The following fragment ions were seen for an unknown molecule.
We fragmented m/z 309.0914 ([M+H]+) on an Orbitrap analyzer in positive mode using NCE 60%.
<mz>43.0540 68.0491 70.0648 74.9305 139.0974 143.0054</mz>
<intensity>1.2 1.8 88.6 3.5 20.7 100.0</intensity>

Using [M+H]+, the arithmetic 309.0914 - 1.0073 gives 308.0841 Da for M.
Elemental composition C14H14ClFN4O (+0.3 ppm, RDBE 9), picked from 31 formulas within 5 ppm.
Fragments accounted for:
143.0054 C7H5ClF+, loss of C7H10N4O
139.0974 C6H11N4+, loss of C8H4ClFO
70.0648 C4H8N+, loss of C10H7ClFN3O; pyrrolinium (proline/pyrrolidine immonium)
Interpreted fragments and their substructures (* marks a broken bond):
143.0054 *Cc1c(F)cccc1Cl
139.0974 *N1CCC(n2nccn2)C1
70.0648 *C1CCN(*)C1
What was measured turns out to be C1CN(C(=O)Cc2c(F)cccc2Cl)CC1n1nccn1, i.e. C14H14ClFN4O.
